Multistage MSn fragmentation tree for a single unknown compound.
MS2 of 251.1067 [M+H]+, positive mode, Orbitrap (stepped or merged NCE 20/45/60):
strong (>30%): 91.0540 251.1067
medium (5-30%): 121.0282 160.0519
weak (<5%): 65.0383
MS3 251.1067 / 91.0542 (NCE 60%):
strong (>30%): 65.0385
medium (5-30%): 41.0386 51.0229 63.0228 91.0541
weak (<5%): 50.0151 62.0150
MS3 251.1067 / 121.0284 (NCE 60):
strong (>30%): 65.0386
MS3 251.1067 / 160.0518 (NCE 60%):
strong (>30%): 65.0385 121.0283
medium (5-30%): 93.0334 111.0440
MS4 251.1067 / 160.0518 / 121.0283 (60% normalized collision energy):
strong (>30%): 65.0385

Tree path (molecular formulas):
C17H15O2+, minus C10H8O2 gives C7H7+
C17H15O2+, minus C7H7 gives C10H8O2+, minus C3H3 gives C7H5O2+
Formula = C17H14O2
Class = Organoheterocyclic compounds > Benzopyrans
Smiles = c1cccc2c(=O)cc(CCc3ccccc3)oc12
Name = 2-(2-Phenylethyl)chromone
